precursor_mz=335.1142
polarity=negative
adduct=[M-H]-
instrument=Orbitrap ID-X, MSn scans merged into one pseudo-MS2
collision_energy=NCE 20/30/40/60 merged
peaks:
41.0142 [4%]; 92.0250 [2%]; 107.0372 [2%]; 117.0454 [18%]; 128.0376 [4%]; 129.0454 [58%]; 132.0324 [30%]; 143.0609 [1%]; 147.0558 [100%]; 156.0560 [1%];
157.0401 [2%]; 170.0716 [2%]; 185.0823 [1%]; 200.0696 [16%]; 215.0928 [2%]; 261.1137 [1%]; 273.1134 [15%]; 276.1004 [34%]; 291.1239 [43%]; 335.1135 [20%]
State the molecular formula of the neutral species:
C18H16N4O3
Annotated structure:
COc1ccc(Nc2nccc(Nc3cccc(C(=O)O)c3)n2)cc1
